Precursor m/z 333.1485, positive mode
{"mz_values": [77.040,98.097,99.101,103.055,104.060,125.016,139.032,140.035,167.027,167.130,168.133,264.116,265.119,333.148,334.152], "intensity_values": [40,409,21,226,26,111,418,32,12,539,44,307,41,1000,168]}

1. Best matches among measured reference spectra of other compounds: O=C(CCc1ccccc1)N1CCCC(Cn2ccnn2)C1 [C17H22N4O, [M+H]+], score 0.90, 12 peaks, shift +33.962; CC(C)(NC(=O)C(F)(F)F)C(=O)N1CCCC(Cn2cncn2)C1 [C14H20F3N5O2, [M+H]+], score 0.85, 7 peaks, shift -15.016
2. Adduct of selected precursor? [M+H]+
3. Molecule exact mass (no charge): 332.1404
4. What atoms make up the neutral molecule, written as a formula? C17H21ClN4O
5. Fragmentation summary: 167.130 C8H15N4+, 139.032 C8H8Cl+, 98.097 C6H12N+
6. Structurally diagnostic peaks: 125.016 = chlorobenzyl, 77.040 = phenyl
7. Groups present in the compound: amide; benzene ring; piperidine; aryl chloride
8. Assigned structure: O=C(CCc1ccccc1Cl)N1CCCC(Cn2cncn2)C1
9. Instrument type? Bruker timsTOF Pro 2
10. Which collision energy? 20/40/60 eV combined
11. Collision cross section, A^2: 170.7
